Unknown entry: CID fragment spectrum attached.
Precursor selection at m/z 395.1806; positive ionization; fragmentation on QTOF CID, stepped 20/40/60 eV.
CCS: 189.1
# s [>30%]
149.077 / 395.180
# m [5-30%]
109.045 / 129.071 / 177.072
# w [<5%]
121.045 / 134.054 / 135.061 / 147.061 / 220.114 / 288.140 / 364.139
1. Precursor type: [M+H]+
2. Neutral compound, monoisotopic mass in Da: 394.1726
3. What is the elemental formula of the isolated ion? C20H28FN2O3S+
4. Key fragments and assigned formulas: 149.077 C10H10F+; 147.061 C10H8F+; 109.045 C7H6F+
5. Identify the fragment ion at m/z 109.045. C7H6F+
6. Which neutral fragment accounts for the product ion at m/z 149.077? C10H18N2O3S
7. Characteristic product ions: 109.045 = fluorobenzyl
8. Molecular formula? C20H27FN2O3S
9. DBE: 8
10. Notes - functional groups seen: amide, benzene ring, morpholine, aryl fluoride
11. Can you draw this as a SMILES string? C1CC1(Cc1ccccc1F)C(=O)N1CCOC2(CCS(=O)(=NC)CC2)C1
